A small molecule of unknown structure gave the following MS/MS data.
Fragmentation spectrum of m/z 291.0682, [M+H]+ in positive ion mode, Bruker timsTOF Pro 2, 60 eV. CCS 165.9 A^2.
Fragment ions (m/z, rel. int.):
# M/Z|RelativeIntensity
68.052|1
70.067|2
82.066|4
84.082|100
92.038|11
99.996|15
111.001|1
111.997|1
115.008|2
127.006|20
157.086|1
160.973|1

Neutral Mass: 290.0604
Formula: C10H15ClN4O2S
Rdbe: 5
Groups: secondary amine, aniline nitrogen, sulfonamide, pyridine, piperidine, aryl chloride
Smiles: Nc1ncc(Cl)cc1S(=O)(=O)NC1CCCNC1
Name: 2-amino-5-chloro-N-(piperidin-3-yl)pyridine-3-sulfonamide
